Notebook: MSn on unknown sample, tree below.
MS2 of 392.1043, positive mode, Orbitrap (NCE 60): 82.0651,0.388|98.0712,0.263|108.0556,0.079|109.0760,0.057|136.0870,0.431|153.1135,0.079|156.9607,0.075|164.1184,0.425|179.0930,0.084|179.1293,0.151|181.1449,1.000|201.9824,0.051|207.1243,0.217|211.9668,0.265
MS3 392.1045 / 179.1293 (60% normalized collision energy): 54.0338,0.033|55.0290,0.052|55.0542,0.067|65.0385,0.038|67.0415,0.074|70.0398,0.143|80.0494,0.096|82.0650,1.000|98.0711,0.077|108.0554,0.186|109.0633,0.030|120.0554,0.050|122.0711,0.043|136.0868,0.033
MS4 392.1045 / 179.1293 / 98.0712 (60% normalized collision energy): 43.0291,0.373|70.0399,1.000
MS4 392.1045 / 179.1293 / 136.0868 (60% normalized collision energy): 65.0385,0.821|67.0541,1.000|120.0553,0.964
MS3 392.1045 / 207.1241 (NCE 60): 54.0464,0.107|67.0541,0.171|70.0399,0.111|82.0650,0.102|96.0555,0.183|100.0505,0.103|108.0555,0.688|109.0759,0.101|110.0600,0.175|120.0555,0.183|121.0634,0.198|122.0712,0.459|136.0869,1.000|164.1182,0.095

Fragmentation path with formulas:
C18H20Cl2N5O+, minus C9H5Cl2NO gives C9H15N4+, minus C5H7N gives C4H8N3+
C18H20Cl2N5O+, minus C9H5Cl2NO gives C9H15N4+, minus C2H5N gives C7H10N3+
C18H20Cl2N5O+, minus C8H5Cl2N gives C10H15N4O+
Adduct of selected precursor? [M+H]+. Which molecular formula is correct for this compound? C18H19Cl2N5O. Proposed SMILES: CCn1cnnc1C1CCN(C(=O)c2cc3c(Cl)c(Cl)ccc3[nH]2)CC1. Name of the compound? 4,5-dichloro-2-[4-(4-ethyl-4H-1,2,4-triazol-3-yl)piperidine-1-carbonyl]-1H-indole.
